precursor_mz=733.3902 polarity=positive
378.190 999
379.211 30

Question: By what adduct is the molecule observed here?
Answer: [2M+Na]+
Question: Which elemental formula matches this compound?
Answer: C19H25N5O2
Question: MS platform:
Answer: Bruker timsTOF Pro 2
Question: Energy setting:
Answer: 40 eV
Question: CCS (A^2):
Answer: 270.4
